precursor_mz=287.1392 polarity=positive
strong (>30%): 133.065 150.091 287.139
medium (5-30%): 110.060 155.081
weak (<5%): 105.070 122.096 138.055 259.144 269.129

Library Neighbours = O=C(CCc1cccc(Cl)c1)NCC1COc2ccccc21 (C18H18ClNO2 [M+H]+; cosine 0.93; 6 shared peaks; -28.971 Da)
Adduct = [M+H-H2O]+
Neutral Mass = 304.1423
Candidate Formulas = C16H20N2O4 (+0.6 ppm), C14H22F2N2OS (+1.3 ppm), C11H21ClN6O2 (+3.4 ppm), C10H21N6O3P (+4.0 ppm), C14H25O5P (-4.8 ppm); 16 CHNOPSFCl formulas within 5 ppm
Formula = C16H20N2O4
Neutral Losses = H2O (water) to 269.129
Smiles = Cc1noc(C)c1CC(=O)NCC1(O)CCCc2occc21
Instrument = Orbitrap ID-X
Collision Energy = 20% (normalized)
